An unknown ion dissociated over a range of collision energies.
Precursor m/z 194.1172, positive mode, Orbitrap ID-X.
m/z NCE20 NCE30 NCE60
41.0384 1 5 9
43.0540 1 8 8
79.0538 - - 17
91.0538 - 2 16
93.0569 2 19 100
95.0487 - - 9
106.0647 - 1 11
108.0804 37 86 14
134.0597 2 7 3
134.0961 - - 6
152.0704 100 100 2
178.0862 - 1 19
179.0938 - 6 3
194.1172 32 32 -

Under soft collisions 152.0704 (C8H10NO2+) leads; under hard collisions 93.0569 (C6H7N+) leads.
adduct: [M+H]+
fragments: 178.0862 C10H12NO2+, 152.0704 C8H10NO2+, 108.0804 C7H10N+, 106.0647 C7H8N+, 93.0569 C6H7N+, 91.0538 C7H7+, 79.0538 C6H7+
formula: C11H15NO2
smiles: Cc1c(NC(C)C)cccc1C(=O)O
